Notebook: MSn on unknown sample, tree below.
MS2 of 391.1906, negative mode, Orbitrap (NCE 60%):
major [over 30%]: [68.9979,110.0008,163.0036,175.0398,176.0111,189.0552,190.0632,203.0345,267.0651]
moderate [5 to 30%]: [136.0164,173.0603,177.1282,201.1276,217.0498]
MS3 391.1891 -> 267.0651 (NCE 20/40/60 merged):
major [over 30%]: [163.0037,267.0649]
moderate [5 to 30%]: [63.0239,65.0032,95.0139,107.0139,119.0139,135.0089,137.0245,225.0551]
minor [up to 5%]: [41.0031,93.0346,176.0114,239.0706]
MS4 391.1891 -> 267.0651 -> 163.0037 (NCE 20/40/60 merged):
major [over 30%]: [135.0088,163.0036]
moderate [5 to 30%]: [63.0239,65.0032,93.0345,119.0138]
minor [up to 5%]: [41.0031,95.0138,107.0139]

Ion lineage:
C25H27O4- -(C9H16)-> C16H11O4- -(C8H8)-> C8H3O4-
Ionized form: [M-H]-
From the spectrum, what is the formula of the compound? C25H28O4
What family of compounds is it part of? Flavonoids / Flavans
Molecular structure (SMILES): c1ccccc1C1CC(=O)c2c(O)cc(O)c(CC=C(C)CCC=C(C)C)c2O1
Name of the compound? 8-[(2E)-3,7-dimethylocta-2,6-dienyl]-5,7-dihydroxy-2-phenyl-2,3-dihydrochromen-4-one
What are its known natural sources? Helichrysum hyphocephalum, Boesenbergia rotunda
